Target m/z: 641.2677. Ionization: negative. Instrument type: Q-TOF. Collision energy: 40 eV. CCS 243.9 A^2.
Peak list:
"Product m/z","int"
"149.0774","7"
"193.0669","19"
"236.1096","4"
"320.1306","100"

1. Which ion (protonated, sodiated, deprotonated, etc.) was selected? [2M-H]-
2. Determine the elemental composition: C17H20FNO4
3. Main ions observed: 320.1306 C17H19FNO4-; 236.1096 C13H15FNO2-; 193.0669 C11H10FO2-; 149.0774 C10H10F-
4. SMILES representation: O=C(O)CC1CN(C(=O)C2(c3ccc(F)cc3)CCC2)CCO1
5. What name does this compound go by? 2-{4-[1-(4-fluorophenyl)cyclobutanecarbonyl]morpholin-2-yl}acetic acid
